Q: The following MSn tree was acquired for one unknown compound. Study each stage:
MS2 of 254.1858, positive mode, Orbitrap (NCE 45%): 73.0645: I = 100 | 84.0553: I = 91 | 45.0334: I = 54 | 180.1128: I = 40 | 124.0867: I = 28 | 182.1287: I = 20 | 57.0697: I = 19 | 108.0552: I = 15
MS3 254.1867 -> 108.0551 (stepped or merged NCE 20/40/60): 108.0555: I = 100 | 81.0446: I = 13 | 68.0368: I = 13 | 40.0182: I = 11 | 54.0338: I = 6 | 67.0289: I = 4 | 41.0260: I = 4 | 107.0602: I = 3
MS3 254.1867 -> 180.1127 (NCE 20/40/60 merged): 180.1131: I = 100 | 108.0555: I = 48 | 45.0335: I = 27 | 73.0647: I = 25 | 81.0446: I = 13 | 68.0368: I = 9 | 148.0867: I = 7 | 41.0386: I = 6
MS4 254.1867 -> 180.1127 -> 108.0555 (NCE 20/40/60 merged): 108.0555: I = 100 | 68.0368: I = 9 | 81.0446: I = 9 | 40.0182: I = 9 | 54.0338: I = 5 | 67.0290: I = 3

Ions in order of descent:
C13H24N3O2+ -(C8H18O2)-> C5H6N3+
C13H24N3O2+ -(C4H10O)-> C9H14N3O+ -(C4H8O)-> C5H6N3+
Which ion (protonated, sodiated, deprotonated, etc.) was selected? [M+H]+. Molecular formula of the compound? C13H23N3O2. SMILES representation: COCC(C)n1ccc(NC(=O)CC(C)(C)C)n1.
